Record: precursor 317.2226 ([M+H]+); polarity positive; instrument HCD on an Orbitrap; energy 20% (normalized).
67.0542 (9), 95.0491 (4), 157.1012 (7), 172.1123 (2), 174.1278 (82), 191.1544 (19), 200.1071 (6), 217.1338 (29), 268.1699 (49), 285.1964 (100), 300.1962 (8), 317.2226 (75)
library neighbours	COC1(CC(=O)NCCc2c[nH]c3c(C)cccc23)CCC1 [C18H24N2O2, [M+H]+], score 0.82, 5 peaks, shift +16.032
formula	C19H28N2O2
fragments	300.1962 C19H26NO2+; 285.1964 C18H25N2O+; 268.1699 C18H22NO+; 217.1338 C13H17N2O+; 191.1544 C12H19N2+; 174.1278 C12H16N+; 157.1012 C12H13+; 67.0542 C5H7+
groups	amide, methoxy, primary amine, benzene ring, piperidine
smiles	COC1CCCC1C(=O)N1CCC(CN)(c2ccccc2)CC1
